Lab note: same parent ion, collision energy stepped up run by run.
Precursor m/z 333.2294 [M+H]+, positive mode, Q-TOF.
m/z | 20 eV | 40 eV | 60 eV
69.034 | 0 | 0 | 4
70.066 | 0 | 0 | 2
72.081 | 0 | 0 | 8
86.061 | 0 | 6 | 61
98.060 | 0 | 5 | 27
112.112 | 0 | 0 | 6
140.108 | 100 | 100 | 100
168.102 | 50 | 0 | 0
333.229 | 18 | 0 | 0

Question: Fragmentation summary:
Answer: 168.102 C9H14NO2+; 140.108 C8H14NO+; 98.060 C5H8NO+; 86.061 C4H8NO+
Question: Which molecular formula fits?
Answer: C18H28N4O2
Question: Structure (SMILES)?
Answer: Cc1c(NC(=O)C(C(C)C)N2CCCC2=O)cnn1C1CCCC1
